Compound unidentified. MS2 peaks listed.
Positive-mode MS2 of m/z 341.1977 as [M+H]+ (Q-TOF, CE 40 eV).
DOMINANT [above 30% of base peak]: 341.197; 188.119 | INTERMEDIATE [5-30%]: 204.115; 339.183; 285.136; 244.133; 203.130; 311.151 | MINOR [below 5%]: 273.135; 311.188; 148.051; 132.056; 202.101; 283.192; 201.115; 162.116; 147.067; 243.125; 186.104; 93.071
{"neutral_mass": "340.1899", "precursor_ion": "C19H25N4O2+", "fragments": "311.188 C18H23N4O+; 311.151 C17H19N4O2+; 285.136 C15H17N4O2+; 273.135 C14H17N4O2+; 203.130 C11H15N4+; 148.051 C7H6N3O+", "neutral_losses": "CH2O (formaldehyde) to 311.188", "formula": "C19H24N4O2", "rdbe": "10", "groups": "aniline nitrogen, pyridine, piperidine", "smiles": "c1cc(N2CCCCC2)ncc1-c1noc(C2CC23CCOCC3)n1"}
